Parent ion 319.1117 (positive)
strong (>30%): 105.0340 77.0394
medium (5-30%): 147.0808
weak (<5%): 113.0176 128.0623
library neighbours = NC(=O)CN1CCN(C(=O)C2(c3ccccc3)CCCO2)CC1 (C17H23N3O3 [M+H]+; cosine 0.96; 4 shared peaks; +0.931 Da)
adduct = [M+H]+
formula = C16H18N2O3S
fragments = 147.0808 C10H11O+; 105.0340 C7H5O+; 77.0394 C6H5+
groups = amide; methoxy; benzene ring; thiazole
smiles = COCc1csc(NC(=O)C2(c3ccccc3)CCCO2)n1
name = N-[4-(methoxymethyl)-1,3-thiazol-2-yl]-2-phenyloxolane-2-carboxamide
instrument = Bruker timsTOF Pro 2
collision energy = 60 eV
ccs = 175.6
